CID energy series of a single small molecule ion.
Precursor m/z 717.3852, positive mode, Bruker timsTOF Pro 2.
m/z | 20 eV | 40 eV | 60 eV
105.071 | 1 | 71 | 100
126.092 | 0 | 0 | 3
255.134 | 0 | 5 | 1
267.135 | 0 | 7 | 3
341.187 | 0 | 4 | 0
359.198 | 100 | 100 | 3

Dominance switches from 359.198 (C20H27N2O4+) to 105.071 (C8H9+) across the collision energy range.
- which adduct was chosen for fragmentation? [2M+H]+
- Can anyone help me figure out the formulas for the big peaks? 359.198 C20H27N2O4+, 105.071 C8H9+
- Suggest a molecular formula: C20H26N2O4
- State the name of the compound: 4-{1-[(4-methylphenyl)methyl]-5-oxopyrrolidine-3-amido}cyclohexane-1-carboxylic acid
- Give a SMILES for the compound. Cc1ccc(CN2CC(C(=O)NC3CCC(C(=O)O)CC3)CC2=O)cc1
